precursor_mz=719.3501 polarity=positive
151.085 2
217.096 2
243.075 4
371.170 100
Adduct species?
[2M+Na]+
Formula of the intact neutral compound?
C17H24N4O4
So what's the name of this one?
N-[3-(2-{[(2-oxoazepan-3-yl)carbamoyl]amino}ethoxy)phenyl]acetamide
What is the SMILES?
CC(=O)Nc1cccc(OCCNC(=O)NC2CCCCNC2=O)c1
Instrument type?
Bruker timsTOF Pro 2
Which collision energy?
20/40/60 eV combined
CCS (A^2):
248.1
